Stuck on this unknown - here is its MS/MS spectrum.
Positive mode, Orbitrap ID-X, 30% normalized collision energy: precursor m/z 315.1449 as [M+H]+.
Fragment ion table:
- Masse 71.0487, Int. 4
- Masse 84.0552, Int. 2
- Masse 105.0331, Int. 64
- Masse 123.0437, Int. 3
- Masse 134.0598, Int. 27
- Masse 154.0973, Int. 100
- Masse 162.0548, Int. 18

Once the [M+H]+ adduct is accounted for, M = 315.1449 - 1.0073 = 314.1376 Da.
There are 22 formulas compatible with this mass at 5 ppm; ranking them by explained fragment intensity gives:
C16H18N4O3 -0.8 ppm, 100%
C11H19ClN8O +1.9 ppm, 100%
C10H19N8O2P +2.4 ppm, 100%
C9H15FN10O2 +4.1 ppm, 100%
Parsimony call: C16H18N4O3 (-0.8 ppm, RDBE 10) beats C11H19ClN8O, which covers the fragments equally but needs more heteroatom kinds.
Main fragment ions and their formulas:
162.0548 C9H8NO2+, loss of C7H11N3O
154.0973 C7H12N3O+, loss of C9H7NO2
134.0598 C8H8NO+, loss of C8H11N3O2
105.0331 C7H5O+, loss of C9H14N4O2; benzoyl
71.0487 C4H7O+, loss of C12H12N4O2
These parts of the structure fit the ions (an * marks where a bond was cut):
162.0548 *C(=O)CNC(=O)c1ccccc1
154.0973 *Nc1cnn(C2CCOC2)c1
134.0598 *CNC(=O)c1ccccc1
105.0331 *C(=O)c1ccccc1
In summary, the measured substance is C1CC(n2cc(NC(=O)CNC(=O)c3ccccc3)cn2)CO1, of composition C16H18N4O3.
